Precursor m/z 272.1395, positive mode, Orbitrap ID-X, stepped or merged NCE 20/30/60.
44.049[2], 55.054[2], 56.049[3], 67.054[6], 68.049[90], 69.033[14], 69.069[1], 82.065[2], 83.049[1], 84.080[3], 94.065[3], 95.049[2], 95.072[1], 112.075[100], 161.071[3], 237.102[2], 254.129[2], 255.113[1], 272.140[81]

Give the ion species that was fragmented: [M+H]+. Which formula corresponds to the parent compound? C15H17N3O2. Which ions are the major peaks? 112.075 C6H10NO+; 94.065 C6H8N+; 69.033 C4H5O+; 68.049 C4H6N+; 67.054 C5H7+. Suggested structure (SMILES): c1ccc(-c2cnco2)cc1NC(=O)CC1CCNC1.
